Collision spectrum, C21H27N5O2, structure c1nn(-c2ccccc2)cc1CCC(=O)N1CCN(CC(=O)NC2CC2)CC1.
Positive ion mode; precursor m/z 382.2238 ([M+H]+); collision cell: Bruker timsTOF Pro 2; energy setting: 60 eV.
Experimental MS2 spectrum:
157.0766 (Intensität 100) = C10H9N2+
99.0920 (Intensität 87) = C5H11N2+
70.0654 (Intensität 22) = C4H8N+
128.0500 (Intensität 16) = C9H6N+
130.0654 (Intensität 16)
84.0685 (Intensität 10) = C4H8N2+
77.0389 (Intensität 7) = C6H5+
104.0497 (Intensität 5)
117.0574 (Intensität 5)
156.0681 (Intensität 4) = C10H8N2+
142.0531 (Intensität 4) = C9H6N2+
171.0924 (Intensität 4) = C11H11N2+
103.0547 (Intensität 3)
140.0506 (Intensität 3) = C10H6N+
127.0866 (Intensität 3) = C6H11N2O+
97.0760 (Intensität 2) = C5H9N2+
199.0890 (Intensität 2) = C12H11N2O+
CCS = 186.9
